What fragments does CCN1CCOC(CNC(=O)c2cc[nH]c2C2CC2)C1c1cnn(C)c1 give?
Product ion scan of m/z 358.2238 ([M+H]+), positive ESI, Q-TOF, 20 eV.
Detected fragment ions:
dominant (>30%) at m/z 134.060 [C8H8NO+]	196.145 [C10H18N3O+]	208.145 [C11H18N3O+]	358.224 [C19H28N5O2+].
intermediate (5-30%) at m/z 72.081 [C4H10N+]	126.092 [C7H12NO+]	225.171 [C11H21N4O+]	287.150 [C15H19N4O2+].
CCS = 190.6
